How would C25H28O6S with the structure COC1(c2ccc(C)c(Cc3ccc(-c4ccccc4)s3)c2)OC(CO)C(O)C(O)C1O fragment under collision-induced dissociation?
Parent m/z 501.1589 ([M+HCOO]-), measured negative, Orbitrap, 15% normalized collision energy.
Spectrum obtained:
strong (>30%): 44.9976 335.0737
medium (5-30%): 101.0239 119.0343
